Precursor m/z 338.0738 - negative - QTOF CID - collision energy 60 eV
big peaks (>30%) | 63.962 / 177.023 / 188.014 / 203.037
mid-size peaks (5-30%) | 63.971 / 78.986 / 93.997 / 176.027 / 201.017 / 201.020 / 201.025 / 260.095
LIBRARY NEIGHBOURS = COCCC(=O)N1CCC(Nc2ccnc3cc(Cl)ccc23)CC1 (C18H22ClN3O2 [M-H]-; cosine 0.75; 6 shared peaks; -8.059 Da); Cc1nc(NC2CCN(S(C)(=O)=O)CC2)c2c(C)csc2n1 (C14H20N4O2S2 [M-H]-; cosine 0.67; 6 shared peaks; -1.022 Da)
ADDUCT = [M-H]-
CANDIDATE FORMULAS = C15H18ClN3O2S (+0.7 ppm), C11H18ClN3O7 (-6.6 ppm), C12H18FNO7S (+6.7 ppm); 91 CHNOPSFCl formulas within 10 ppm
FORMULA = C15H18ClN3O2S
FRAGMENTS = 260.095 C14H15ClN3-; 203.037 C11H8ClN2-; 177.023 C9H6ClN2-; 78.986 CH3O2S-; 63.962 O2S-
NAME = 6-chloro-N-(1-methanesulfonylpiperidin-4-yl)quinolin-4-amine
SMILES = CS(=O)(=O)N1CCC(Nc2ccnc3ccc(Cl)cc23)CC1
